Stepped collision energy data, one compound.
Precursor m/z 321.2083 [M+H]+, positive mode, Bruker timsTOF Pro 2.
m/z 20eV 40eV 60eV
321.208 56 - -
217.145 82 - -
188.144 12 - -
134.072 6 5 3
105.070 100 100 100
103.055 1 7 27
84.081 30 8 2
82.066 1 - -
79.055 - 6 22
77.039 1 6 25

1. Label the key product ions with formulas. 217.145 C12H17N4+, 188.144 C13H18N+, 105.070 C8H9+, 103.055 C8H7+, 84.081 C5H10N+, 79.055 C6H7+, 77.039 C6H5+
2. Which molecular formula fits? C20H24N4
3. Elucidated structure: Cc1ccc(C#N)c(NC2CCN(C(C)c3ccccc3)CC2)n1
